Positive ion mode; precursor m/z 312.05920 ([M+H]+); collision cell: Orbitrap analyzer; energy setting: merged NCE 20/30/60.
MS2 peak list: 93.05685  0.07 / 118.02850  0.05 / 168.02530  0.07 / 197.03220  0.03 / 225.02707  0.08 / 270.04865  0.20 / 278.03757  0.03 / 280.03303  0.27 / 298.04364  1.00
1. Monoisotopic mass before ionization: 311.0518
2. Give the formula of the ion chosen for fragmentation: C13H9F3N3O3+
3. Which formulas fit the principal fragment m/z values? 298.04364 C12H7F3N3O3+; 280.03303 C12H5F3N3O2+; 278.03757 C12H6F2N3O3+; 270.04865 C11H7F3N3O2+
4. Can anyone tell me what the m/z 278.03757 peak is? C12H6F2N3O3+
5. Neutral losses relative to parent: CH4O (methanol) to 280.03303
6. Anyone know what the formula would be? C13H8F3N3O3
7. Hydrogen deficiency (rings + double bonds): 10
8. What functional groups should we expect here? ester, methoxy, furan, pyrazole, pyrimidine, trifluoromethyl
9. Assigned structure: COC(=O)c1cnn2c(C(F)(F)F)cc(-c3ccco3)nc12
10. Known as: methyl 5-(2-furyl)-7-(trifluoromethyl)pyrazolo[1,5-a]pyrimidine-3-carboxylate
